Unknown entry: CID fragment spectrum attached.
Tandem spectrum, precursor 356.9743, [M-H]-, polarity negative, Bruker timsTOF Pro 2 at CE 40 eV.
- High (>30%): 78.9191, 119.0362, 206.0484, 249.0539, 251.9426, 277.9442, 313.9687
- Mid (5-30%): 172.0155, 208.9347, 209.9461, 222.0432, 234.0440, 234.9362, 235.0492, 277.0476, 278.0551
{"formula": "C13H7BrN6O2", "smiles": "O=c1[nH]c2cc(Br)cc(-c3nc(-c4cnccn4)no3)c2[nH]1"}
